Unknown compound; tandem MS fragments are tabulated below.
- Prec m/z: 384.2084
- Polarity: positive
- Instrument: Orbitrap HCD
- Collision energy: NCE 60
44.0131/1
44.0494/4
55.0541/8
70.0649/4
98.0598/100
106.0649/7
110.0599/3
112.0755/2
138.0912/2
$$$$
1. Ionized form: [M+H]+
2. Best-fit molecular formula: C22H26FN3O2
3. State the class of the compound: Organoheterocyclic compounds > Azaspirodecane derivatives
4. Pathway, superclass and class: Alkaloids; Tryptophan alkaloids; Carboline alkaloids
5. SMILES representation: O=C1NCN(c2ccccc2)C12CCN(CCCOc1ccc(F)cc1)CC2
6. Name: Spiramide
